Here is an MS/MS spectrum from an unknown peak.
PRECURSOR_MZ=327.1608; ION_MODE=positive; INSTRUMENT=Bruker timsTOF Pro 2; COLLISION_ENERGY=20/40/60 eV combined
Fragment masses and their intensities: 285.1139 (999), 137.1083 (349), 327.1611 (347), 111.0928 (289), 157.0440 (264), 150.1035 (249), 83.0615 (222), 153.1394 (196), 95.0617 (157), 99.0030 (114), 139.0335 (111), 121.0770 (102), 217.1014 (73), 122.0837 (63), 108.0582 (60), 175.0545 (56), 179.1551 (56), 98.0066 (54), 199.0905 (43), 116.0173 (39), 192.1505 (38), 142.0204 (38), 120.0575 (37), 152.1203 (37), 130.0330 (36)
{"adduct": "[M+H]+", "formula": "C13H22N6O2S", "smiles": "CC(C)c1cnc(S(=O)(=O)C(C)c2nnnn2C)n1C(C)C"}
